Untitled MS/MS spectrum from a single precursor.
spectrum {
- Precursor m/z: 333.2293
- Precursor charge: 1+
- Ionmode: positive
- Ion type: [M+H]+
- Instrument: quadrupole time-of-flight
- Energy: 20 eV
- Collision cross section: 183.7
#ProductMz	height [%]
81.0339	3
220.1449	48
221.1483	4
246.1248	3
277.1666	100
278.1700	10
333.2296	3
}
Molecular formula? C18H28N4O2
Putative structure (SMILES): CN(Cc1ccoc1)C(=O)Nc1cc(C(C)(C)C)nn1C(C)(C)C
